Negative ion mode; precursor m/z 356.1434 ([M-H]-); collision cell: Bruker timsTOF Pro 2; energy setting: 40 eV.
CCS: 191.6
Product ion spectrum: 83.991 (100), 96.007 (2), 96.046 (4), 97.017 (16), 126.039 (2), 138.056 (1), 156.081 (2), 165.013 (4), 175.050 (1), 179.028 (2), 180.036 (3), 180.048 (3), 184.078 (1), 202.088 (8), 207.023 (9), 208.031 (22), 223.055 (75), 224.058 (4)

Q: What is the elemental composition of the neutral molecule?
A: C19H23N3O2S
Q: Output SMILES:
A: Cc1cccc(N2CC(C(=O)NC(C)(C)c3nccs3)CC2=O)c1C
